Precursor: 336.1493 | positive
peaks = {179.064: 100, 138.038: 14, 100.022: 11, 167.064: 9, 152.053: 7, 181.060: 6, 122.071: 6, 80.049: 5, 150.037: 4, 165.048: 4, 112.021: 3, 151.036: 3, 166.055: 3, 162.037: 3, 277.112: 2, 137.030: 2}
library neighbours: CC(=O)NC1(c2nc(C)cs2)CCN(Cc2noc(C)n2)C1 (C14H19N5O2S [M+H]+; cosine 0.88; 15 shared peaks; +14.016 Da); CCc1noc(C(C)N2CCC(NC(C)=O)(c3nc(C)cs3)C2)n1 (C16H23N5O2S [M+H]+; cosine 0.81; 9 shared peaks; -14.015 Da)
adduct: [M+H]+
candidate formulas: C11H24ClF2N3O4 (-0.9 ppm), C15H21N5O2S (+1.3 ppm), C12H25ClF3N3S (+3.1 ppm), C12H19F6N3O (-3.6 ppm), C9H23F2N5O4S (-5.5 ppm); 46 CHNOPSFCl formulas within 10 ppm
formula: C15H21N5O2S
precursor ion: C15H22N5O2S+
fragments: 179.064 C9H11N2S+, 167.064 C8H11N2S+, 152.053 C8H10NS+, 150.037 C8H8NS+, 138.038 C7H8NS+, 122.071 C6H8N3+, 100.022 C4H6NS+, 80.049 C5H6N+
smiles: CCc1nc(CN2CCC(NC(C)=O)(c3nc(C)cs3)C2)no1
instrument: Bruker timsTOF Pro 2
collision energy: 40 eV
ccs: 179.5
